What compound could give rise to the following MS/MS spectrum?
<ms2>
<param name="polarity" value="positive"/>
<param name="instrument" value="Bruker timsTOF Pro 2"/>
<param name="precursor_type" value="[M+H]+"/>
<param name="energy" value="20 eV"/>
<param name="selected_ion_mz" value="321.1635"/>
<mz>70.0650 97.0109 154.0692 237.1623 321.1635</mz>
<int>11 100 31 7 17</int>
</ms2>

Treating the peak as [M+H]+ leaves a neutral of 321.1635 - 1.0073 = 320.1562 Da.
34 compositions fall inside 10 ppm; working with C17H24N2O2S (+1.2 ppm; RDBE 7).
Top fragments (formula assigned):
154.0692 C8H12NS+, loss of C9H13NO2
97.0109 C5H5S+, loss of C12H20N2O2
70.0650 C4H8N+, loss of C13H17NO2S
Pieces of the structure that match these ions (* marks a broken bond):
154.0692 *N(Cc1cccs1)C1CC1
97.0109 *Cc1cccs1
70.0650 *CN(*)C1CC1
Best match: C1(NC(=O)N(Cc2cccs2)C2CC2)C2CCOC2C1(C)C [C17H24N2O2S]
Any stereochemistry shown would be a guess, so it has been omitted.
